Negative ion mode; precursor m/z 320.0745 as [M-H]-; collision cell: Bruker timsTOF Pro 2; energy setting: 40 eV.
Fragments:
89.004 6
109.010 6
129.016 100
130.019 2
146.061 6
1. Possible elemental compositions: C16H13F2NO4 (+1.6 ppm), C10H17FN5O2PS (-2.1 ppm), C14H18F3NS2 (-4.7 ppm); 71 CHNOPSFCl formulas within 10 ppm
2. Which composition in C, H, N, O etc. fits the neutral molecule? C16H13F2NO4
3. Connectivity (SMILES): c1cc(F)cc(F)c1OCCNC(=O)c1cccc(C(=O)O)c1
